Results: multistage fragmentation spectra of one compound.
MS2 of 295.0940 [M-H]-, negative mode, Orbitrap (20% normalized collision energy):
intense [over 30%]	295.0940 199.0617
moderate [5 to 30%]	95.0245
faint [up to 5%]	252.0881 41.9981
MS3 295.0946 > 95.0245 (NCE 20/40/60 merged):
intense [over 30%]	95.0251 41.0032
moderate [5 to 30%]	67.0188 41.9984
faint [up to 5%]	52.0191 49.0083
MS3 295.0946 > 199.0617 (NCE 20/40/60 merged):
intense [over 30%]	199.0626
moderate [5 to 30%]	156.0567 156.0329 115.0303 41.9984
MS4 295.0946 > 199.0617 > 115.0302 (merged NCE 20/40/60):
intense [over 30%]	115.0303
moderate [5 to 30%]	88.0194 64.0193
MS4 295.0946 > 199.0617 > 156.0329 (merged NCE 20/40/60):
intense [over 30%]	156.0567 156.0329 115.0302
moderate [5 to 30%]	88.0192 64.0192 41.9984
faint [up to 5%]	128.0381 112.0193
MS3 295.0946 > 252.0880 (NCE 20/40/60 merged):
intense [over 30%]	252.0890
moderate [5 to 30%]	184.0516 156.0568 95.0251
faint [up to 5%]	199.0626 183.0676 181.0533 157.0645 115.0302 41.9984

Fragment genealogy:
C14H11N6O2- -(C10H8N4O)-> C4H3N2O-
C14H11N6O2- -(C4H4N2O)-> C10H7N4O- -(CH3N2)-> C9H4N2O-
C14H11N6O2- -(CHNO)-> C13H10N5O-
Q: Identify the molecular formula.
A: C14H12N6O2
Q: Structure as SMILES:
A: Cc1nc(-c2cccc(NC(=O)c3ccc(=O)[nH]n3)c2)n[nH]1
